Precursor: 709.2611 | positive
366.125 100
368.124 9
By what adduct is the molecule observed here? [2M+Na]+. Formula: C18H21N3O2S. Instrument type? Bruker timsTOF Pro 2. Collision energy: 40 eV. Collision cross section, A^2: 264.9.
